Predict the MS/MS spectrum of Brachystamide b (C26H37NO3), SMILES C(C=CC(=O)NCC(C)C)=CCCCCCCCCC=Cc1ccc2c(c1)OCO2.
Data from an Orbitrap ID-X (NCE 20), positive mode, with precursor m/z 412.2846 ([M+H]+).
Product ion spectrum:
data:
- [74.096, 0.03, "C4H12N+"]
- [86.096, 0.21, "C5H12N+"]
- [123.044, 0.04, "C7H7O2+"]
- [135.044, 0.24, "C8H7O2+"]
- [149.060, 0.03, "C9H9O2+"]
- [151.076, 0.16]
- [161.060, 0.07, "C10H9O2+"]
- [177.091, 0.23, "C11H13O2+"]
- [191.107, 0.03, "C12H15O2+"]
- [275.201, 0.22]
- [290.249, 0.04, "C19H32NO+"]
- [311.201, 0.12, "C21H27O2+"]
- [313.054, 0.02]
- [313.217, 0.05, "C21H29O2+"]
- [335.222, 0.06]
- [339.196, 0.60, "C22H27O3+"]
- [412.285, 1.00, "C26H38NO3+"]
